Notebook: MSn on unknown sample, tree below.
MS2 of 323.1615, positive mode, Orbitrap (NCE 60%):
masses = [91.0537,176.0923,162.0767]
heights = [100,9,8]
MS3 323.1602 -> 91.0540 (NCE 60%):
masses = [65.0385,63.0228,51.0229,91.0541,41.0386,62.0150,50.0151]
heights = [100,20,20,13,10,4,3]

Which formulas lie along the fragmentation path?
C17H19N6O+ -(C10H12N6O)-> C7H7+
1. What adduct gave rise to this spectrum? [M+H]+
2. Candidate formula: C17H18N6O
3. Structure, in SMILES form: Cn1ncc2c(N3CCN(Cc4ccccc4)C(=O)C3)ncnc21
